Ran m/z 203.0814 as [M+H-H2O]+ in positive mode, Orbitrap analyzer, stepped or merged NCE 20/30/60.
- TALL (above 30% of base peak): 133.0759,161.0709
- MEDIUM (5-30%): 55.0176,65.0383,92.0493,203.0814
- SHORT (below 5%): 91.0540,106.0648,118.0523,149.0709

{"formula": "C11H12N2O3", "smiles": "Cn1c(=O)n(CCC(=O)O)c2ccccc21"}
